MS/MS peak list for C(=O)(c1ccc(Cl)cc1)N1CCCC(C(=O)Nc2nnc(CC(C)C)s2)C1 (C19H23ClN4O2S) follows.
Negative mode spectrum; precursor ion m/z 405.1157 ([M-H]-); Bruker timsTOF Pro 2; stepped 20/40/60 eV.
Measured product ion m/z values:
111.0013/59 C6H4Cl-
154.9909/68
156.0604/63 C6H10N3S-
180.0222/192 C9H7ClNO-
290.0709/746
405.1156/1000 C19H22ClN4O2S-
CCS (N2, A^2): 201.6
